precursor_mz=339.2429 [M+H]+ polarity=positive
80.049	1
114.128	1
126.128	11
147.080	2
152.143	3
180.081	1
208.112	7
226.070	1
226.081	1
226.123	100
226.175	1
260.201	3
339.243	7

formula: C22H30N2O
fragments: 226.123 C15H16NO+, 208.112 C15H14N+, 126.128 C8H16N+
class: Benzene and substituted derivatives / Phenylbutylamines
smiles: CC1CCCC(C)N1CCCC(O)(c1ccccc1)c1ccccn1
name: Pirmenol
instrument: Orbitrap ID-X
collision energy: NCE 30%
